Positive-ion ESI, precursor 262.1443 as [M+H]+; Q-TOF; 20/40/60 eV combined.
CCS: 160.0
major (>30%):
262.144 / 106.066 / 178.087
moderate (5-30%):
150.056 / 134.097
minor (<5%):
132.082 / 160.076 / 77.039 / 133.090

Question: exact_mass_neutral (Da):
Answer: 261.1365
Question: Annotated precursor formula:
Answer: C15H20NO3+
Question: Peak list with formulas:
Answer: 178.087 C10H12NO2+, 150.056 C8H8NO2+, 106.066 C7H8N+
Question: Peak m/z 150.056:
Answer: C8H8NO2+
Question: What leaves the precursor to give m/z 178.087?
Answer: C5H8O
Question: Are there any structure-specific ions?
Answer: 77.039 = phenyl
Question: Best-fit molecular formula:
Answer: C15H19NO3
Question: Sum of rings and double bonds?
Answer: 7
Question: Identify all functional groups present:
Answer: carboxylic acid, amide, benzene ring
Question: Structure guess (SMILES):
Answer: c1cc(C(=O)O)c2c(c1)N(C(=O)CC(C)C)CCC2
Question: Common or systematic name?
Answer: 1-(3-methylbutanoyl)-1,2,3,4-tetrahydroquinoline-5-carboxylic acid
